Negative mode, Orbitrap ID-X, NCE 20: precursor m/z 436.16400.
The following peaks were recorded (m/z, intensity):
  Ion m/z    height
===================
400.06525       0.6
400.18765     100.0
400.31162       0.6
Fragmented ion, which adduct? [M+Cl]-. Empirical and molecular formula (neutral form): C21H27N3O5. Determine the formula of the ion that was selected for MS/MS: C21H27ClN3O5-. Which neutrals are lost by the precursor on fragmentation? ClH (hydrogen chloride) to 400.18765. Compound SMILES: CCOC(=O)c1c(C)[nH]c(C(=O)N2CCCC(C(=O)NCc3ccco3)C2)c1C. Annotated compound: ETHYL 5-(3-{[(FURAN-2-YL)METHYL]CARBAMOYL}PIPERIDINE-1-CARBONYL)-2,4-DIMETHYL-1H-PYRROLE-3-CARBOXYLATE.
